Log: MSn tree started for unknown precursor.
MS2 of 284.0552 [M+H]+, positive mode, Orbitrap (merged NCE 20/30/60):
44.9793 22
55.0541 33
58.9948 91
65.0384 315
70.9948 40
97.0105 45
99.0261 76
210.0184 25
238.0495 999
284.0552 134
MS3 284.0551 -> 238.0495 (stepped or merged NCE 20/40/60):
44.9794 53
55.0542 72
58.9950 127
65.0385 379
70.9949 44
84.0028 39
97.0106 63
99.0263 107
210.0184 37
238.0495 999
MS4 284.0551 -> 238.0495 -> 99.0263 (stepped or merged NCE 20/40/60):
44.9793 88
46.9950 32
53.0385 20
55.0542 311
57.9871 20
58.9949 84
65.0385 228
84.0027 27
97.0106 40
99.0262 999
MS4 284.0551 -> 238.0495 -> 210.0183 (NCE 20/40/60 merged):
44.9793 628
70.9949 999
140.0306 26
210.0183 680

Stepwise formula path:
C13H12F2NO2S+ -(CH2O2)-> C12H10F2NS+ -(C2H4)-> C10H6F2NS+
1. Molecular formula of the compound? C13H11F2NO2S
2. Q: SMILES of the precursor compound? CC(C)(C(=O)O)c1csc(-c2cc(F)ccc2F)n1
